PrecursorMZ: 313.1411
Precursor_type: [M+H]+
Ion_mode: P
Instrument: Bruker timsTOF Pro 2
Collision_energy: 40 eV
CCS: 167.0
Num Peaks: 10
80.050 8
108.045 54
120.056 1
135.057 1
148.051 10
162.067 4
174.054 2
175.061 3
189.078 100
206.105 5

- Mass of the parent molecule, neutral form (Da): 312.1335
- Parent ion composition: C15H17N6O2+
- Product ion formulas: 206.105 C9H12N5O+; 189.078 C9H9N4O+; 175.061 C8H7N4O+; 108.045 C6H6NO+; 80.050 C5H6N+
- What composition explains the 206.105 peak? C9H12N5O+
- Which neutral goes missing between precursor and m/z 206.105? C6H5NO
- Neutral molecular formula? C15H16N6O2
- What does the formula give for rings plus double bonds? 11
- Groups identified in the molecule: amide, phenol, pyridine, pyrazole
- Output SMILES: n1cc(CNC(=O)c2cn(C)nc2-c2cnn(C)c2)ccc1O
- Compound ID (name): N-[(6-hydroxypyridin-3-yl)methyl]-1,1'-dimethyl-1H,1'H-[3,4'-bipyrazole]-4-carboxamide
